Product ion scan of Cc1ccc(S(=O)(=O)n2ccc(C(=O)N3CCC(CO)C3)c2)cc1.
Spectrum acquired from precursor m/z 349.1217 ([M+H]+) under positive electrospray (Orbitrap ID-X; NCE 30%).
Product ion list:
128.0701=806 C6H10NO2+; 155.0157=296 C7H7O2S+; 248.0371=999 C12H10NO3S+; 349.1198=399 C17H21N2O4S+
